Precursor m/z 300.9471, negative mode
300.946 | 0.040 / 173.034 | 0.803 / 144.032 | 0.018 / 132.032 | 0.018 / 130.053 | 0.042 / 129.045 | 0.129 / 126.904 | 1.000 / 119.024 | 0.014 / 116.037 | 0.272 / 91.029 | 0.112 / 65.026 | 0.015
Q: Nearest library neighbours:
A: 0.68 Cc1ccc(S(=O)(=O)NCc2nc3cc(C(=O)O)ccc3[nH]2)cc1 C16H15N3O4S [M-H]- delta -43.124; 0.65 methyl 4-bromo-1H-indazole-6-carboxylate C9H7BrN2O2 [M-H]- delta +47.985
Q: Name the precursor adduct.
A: [M-H]-
Q: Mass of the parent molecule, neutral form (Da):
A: 301.9552
Q: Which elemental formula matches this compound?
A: C9H7IN2O2
Q: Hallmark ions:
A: 126.904 = iodide
Q: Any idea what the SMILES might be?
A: COC(=O)c1cc2[nH]ncc2cc1I
Q: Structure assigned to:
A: Methyl 5-iodo-1H-indazole-6-carboxylate
Q: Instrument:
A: Orbitrap ID-X
Q: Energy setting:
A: 45% (normalized)
